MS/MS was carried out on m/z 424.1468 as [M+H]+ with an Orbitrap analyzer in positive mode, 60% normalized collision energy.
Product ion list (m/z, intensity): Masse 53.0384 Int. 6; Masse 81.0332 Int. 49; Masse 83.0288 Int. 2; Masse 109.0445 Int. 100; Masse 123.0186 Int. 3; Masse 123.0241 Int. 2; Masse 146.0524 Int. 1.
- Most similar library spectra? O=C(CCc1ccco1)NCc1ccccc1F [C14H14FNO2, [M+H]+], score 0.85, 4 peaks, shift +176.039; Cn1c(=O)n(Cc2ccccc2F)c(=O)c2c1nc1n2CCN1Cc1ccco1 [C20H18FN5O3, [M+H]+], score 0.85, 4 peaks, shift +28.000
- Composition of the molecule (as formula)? C23H19F2N3O3
- Major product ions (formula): 109.0445 C7H6F+; 81.0332 C5H5O+; 53.0384 C4H5+
- What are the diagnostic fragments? 109.0445 = fluorobenzyl
- Canonical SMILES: O=C(NCc1ccco1)c1cn(Cc2ccc(F)cc2)nc1OCc1ccc(F)cc1
